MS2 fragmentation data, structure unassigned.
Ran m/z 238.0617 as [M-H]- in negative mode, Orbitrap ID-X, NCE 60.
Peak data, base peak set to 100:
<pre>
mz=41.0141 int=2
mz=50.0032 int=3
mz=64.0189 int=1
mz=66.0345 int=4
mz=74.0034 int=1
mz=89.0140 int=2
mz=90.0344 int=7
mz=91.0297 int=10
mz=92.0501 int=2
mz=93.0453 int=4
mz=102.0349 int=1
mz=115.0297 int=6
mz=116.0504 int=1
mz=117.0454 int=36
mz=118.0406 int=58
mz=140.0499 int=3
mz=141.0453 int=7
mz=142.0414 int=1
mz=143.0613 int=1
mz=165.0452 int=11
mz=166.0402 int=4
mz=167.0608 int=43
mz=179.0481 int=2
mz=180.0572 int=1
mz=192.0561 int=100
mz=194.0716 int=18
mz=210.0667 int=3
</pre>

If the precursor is [M-H]-, then M = 238.0617 + 1.0073 = 239.0690 Da.
Candidates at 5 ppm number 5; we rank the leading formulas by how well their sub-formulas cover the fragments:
C13H9N3O2 -2.1 ppm, 100%
C8H10ClN7 +1.5 ppm, 41%
C5H11ClFN7O -3.3 ppm, 41%
C8H10ClN7 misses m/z 192.0561; C13H9N3O2 gets it as C12H6N3-.
Taking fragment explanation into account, C13H9N3O2 ranks highest (-2.1 ppm; RDBE 11).
The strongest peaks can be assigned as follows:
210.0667 C12H8N3O-, loss of carbon monoxide (CO)
194.0716 C12H8N3-, loss of carbon dioxide (CO2)
192.0561 C12H6N3-, loss of formic acid (or H2O + CO) (CH2O2)
117.0454 C7H5N2-, loss of C6H3NO2
115.0297 C7H3N2-, loss of C6H5NO2
90.0344 C6H4N-, loss of C7H4N2O2
Match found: C13H9N3O2 / n1cccc(C(=O)O)c1-n1cnc2ccccc21
